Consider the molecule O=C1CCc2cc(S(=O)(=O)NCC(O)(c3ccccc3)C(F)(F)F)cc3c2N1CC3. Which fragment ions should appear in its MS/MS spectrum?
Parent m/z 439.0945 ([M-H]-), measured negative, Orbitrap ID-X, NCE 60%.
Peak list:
• 172.0758 / 100
• 236.0376 / 96
• 170.0603 / 12
• 68.9951 / 12
• 155.0305 / 4
• 251.0483 / 4
• 63.9619 / 3
• 188.0705 / 3
